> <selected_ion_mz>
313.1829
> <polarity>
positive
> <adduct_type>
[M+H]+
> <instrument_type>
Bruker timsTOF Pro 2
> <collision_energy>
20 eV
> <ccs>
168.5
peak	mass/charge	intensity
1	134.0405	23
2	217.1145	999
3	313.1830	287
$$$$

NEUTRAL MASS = 312.1750
FORMULA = C18H21FN4
GROUPS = tertiary amine, nitrile, benzene ring, pyrrolidine, pyrazole, aryl fluoride
SMILES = Cc1cc(C)n(CC2CCCN2Cc2ccc(F)cc2C#N)n1
